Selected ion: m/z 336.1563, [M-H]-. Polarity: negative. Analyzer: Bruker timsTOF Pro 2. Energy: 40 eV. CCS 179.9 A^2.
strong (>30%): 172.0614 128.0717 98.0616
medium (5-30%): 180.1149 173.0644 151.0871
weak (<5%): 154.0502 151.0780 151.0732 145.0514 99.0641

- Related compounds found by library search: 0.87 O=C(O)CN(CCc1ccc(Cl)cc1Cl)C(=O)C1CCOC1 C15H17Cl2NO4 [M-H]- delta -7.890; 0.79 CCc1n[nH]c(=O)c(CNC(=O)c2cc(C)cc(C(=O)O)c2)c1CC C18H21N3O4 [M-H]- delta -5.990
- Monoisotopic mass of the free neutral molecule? 337.1638
- Give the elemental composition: C16H23N3O5
- Annotate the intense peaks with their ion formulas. 180.1149 C9H14N3O-, 172.0614 C7H10NO4-, 154.0502 C7H8NO3-, 151.0871 C8H11N2O-, 128.0717 C6H10NO2-, 98.0616 C5H8NO-
- Structure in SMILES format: CCc1n[nH]c(=O)c(CNC(=O)C2CC(C)C(C(=O)O)O2)c1CC
